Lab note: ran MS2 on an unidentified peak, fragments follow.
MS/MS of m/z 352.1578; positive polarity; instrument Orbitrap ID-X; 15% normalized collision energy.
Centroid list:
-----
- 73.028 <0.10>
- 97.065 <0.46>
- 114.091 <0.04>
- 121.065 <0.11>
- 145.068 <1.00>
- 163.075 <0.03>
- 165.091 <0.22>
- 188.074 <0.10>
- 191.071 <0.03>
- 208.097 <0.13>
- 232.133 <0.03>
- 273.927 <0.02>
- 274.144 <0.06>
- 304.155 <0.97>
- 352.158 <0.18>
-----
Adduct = [M+H]+
Formula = C18H25NO4S
Smiles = CSC1(CNC(=O)C2OCCOC2c2ccccc2)CCOCC1
